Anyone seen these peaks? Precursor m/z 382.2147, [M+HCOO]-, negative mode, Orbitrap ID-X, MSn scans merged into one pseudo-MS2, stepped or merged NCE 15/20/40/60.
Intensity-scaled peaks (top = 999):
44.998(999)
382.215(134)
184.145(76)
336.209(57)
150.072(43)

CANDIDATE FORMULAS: C18H28FN3O2 (-0.2 ppm), C11H28FN9S (-2.2 ppm), C20H32ClNO (-2.2 ppm), C13H29ClFN7 (+2.4 ppm), C15H29F2N3O3 (-3.6 ppm); 8 CHNOPSFCl formulas within 5 ppm
FORMULA: C18H28FN3O2
FRAGMENTS: 336.209 C18H27FN3O2-, 184.145 C9H18N3O-, 150.072 C9H9FN-
SMILES: CCN1CCCCC1CNC(=O)NCC(CO)c1ccc(F)cc1
NAME: 3-[(1-ethylpiperidin-2-yl)methyl]-1-[2-(4-fluorophenyl)-3-hydroxypropyl]urea
